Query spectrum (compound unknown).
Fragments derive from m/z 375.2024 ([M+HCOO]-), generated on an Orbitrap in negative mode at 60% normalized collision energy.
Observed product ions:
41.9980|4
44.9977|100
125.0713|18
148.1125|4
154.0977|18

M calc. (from [M+HCOO]-): 375.2024 - 44.9982 = 330.2042 Da
formula_candidates=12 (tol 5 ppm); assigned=C18H26N4O2; error=-4.2 ppm; rdbe=8
Fragment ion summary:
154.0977 C7H12N3O-, loss of C12H15NO3
148.1125 C10H14N-, loss of C9H13N3O4
125.0713 C6H9N2O-, loss of C13H18N2O3
41.9980 CNO-, loss of C18H27N3O3; cyanate
Identified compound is N-(4-Tert-butylphenyl)-3-(3-oxopiperazin-1-yl)azetidine-1-carboxamide; C18H26N4O2; CC(C)(C)c1ccc(NC(=O)N2CC(N3CCNC(=O)C3)C2)cc1
